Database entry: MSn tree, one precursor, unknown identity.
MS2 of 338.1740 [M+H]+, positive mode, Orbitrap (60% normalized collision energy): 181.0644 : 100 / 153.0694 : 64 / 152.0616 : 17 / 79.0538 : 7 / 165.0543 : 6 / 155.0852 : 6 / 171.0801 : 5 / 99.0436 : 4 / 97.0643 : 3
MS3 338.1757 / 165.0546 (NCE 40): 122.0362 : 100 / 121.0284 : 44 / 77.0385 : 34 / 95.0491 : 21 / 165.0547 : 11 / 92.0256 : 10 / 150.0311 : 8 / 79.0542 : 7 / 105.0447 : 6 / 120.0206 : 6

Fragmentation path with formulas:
C21H24NO3+, minus C12H15N gives C9H9O3+
Provide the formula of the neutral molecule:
C21H23NO3
Molecular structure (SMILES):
O=C(NC1CCC2OCCOC2C1)c1ccc(-c2ccccc2)cc1
